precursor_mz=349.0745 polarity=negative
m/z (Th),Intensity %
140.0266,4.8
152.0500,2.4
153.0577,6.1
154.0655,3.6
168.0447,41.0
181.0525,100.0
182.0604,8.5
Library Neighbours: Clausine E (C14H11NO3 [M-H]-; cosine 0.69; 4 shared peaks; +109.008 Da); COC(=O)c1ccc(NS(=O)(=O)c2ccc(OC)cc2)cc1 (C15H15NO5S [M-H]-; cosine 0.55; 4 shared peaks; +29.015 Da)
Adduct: [M-H]-
Neutral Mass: 350.0822
Formula: C20H15ClN2O2
Fragments: 182.0604 C12H8NO-, 168.0447 C11H6NO-, 153.0577 C11H7N-
Smiles: Cc1cc(Cl)ccc1NC(=O)CN1C(=O)c2cccc3cccc1c23
Name: N-(4-chloro-2-methylphenyl)-2-(2-oxobenzo[cd]indol-1(2H)-yl)acetamide
Instrument: Orbitrap ID-X
Collision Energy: 60% (normalized)
